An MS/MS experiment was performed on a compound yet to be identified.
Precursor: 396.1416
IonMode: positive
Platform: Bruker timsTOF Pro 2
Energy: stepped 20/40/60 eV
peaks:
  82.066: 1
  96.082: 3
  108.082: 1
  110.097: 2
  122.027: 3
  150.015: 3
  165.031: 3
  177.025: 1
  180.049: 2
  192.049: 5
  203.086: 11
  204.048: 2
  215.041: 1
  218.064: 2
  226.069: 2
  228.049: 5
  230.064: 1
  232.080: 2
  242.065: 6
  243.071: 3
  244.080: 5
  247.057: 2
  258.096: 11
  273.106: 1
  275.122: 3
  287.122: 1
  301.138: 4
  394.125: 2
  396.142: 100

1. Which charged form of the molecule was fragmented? [M+H]+
2. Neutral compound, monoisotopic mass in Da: 395.1337
3. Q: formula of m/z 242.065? C14H12NOS+
4. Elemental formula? C18H25N3O3S2
5. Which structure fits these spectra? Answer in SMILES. s1cc(-c2ccccc2OC)nc1C1CCN(CCNS(C)(=O)=O)CC1
